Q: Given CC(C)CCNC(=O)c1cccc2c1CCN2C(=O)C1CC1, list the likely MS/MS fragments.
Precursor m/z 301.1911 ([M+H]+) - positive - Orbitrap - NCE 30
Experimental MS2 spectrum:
120.080/39; 146.060/39; 188.107/98; 214.086/19; 233.165/43; 259.144/20; 301.191/100
